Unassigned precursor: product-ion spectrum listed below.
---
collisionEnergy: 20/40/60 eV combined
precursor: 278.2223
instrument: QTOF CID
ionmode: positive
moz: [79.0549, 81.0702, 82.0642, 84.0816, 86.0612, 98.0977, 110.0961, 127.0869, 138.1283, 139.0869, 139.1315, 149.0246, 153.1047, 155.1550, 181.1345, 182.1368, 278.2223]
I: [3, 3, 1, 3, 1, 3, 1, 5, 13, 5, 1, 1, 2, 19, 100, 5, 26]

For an [M+H-NH3]+ ion, the uncharged species has mass 278.2223 + 16.0193 = 294.2416 Da.
Q: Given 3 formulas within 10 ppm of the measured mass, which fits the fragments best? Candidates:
C16H30N4O -1.3 ppm, 94%
C9H27FN10 +3.9 ppm, 25%
C13H31FN4O2 -5.2 ppm, 17%
A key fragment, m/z 181.1345, matches C10H17N2O+ derived from C16H30N4O and has no counterpart in C9H27FN10.
Result: C16H30N4O explains the most MS/MS signal at -1.3 ppm, RDBE 4.
With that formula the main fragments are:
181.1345 C10H17N2O+, loss of C6H11N
155.1550 C9H19N2+, loss of C7H9NO
139.0869 C7H11N2O+, loss of C9H17N
138.1283 C9H16N+, loss of C7H12N2O
127.0869 C6H11N2O+, loss of C10H17N
Fragment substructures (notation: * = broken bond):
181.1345 *C(=O)NC1CCN(CC2CC2)CC1
155.1550 *NC1CCN(CC2CC2)CC1
139.0869 *C(=O)NC1CCCCC1N
138.1283 *C1CCN(CC2CC2)CC1
So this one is rac-3-[(1R,2R)-2-aminocyclohexyl]-1-[1-(cyclopropylmethyl)piperidin-4-yl]urea, C16H30N4O, with SMILES NC1CCCCC1NC(=O)NC1CCN(CC2CC2)CC1.
